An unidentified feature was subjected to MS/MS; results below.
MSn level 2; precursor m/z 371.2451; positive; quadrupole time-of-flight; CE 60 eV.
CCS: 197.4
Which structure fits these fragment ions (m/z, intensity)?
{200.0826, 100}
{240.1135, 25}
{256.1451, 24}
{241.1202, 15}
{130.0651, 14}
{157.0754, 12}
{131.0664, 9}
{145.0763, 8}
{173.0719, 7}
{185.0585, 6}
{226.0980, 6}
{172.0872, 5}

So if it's [M+H]+, the molecule itself is 371.2451 - 1.0073 = 370.2378 Da.
Within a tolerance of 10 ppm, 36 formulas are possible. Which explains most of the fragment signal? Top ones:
C14H30N10S +0.7 ppm, 72%
C21H30N4O2 +2.6 ppm, 96%
C16H31ClN8 +4.9 ppm, 72%
C19H29F3N4 +9.2 ppm, 90%
C17H26N10 +9.8 ppm, 97%
While C21H30N4O2 and C17H26N10 explain an equal share of the peaks, the assignment goes to C21H30N4O2 (+2.6 ppm, RDBE 9).
How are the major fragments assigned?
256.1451 C15H18N3O+, loss of C6H13NO
240.1135 C14H14N3O+, loss of C7H17NO
226.0980 C13H12N3O+, loss of C8H19NO
200.0826 C11H10N3O+, loss of C10H21NO
172.0872 C10H10N3+, loss of C11H21NO2
157.0754 C10H9N2+, loss of C11H22N2O2
Product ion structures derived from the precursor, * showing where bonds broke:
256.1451 *C(=O)Nc1c(C)c(C(C)(C)C)nn1-c1ccccc1
200.0826 *C(=O)Nc1c(C)c(*)nn1-c1ccccc1
172.0872 *Nc1c(C)c(*)nn1-c1ccccc1
157.0754 *c1nn(-c2ccccc2)c(*)c1C
With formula C21H30N4O2, the structure that explains the spectrum is CC(C)(C)c1nn(-c2ccccc2)c(NC(=O)N2CCC(C)(O)CC2)c1C.
